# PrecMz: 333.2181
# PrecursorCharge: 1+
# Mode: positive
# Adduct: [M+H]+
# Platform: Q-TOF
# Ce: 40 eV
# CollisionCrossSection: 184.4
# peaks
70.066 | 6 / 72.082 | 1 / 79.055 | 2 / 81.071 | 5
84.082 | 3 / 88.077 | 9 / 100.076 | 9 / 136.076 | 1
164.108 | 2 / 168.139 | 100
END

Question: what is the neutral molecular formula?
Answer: C19H28N2O3
Question: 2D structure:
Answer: CCOc1ccccc1NC(=O)C(C)N1CCOCC2(CCC2)C1
